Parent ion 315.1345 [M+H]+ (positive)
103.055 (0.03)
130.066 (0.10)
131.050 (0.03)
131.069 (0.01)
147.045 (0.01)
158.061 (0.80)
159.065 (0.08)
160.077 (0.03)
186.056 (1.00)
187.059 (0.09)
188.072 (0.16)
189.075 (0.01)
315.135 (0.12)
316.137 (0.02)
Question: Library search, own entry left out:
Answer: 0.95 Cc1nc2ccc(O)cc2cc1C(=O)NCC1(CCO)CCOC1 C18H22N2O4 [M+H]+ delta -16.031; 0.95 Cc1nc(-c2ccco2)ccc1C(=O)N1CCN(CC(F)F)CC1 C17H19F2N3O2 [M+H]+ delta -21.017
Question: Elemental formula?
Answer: C17H18N2O4
Question: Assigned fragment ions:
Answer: 188.072 C11H10NO2+; 186.056 C11H8NO2+; 160.077 C10H10NO+; 158.061 C10H8NO+; 130.066 C9H8N+
Question: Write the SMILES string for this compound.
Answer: Cc1nc(-c2ccco2)ccc1C(=O)N1CCCC(C(=O)O)C1
Question: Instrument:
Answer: Bruker timsTOF Pro 2
Question: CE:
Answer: 40 eV
Question: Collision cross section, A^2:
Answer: 172.3
